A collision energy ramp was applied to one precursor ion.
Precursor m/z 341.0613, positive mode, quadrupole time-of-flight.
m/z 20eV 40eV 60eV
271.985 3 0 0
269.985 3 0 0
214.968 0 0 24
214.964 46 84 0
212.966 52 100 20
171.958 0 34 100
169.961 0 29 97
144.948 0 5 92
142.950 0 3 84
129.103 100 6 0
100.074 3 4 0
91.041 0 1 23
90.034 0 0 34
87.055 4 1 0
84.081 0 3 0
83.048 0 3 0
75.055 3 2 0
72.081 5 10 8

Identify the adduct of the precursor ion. [M+H]+. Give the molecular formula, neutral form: C13H17BrN4O2. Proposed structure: c1cc(NC(=O)NCC(=O)NCC2CC2)nc(C)c1Br.
